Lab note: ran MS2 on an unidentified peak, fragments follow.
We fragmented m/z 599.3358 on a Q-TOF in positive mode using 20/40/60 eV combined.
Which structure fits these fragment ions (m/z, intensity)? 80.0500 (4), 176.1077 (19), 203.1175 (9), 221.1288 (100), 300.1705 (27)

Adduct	[2M+H]+
Formula	C17H21N3O2
Smiles	COc1ccccc1N1CCCC(NCc2cc[nH]c2)C1=O
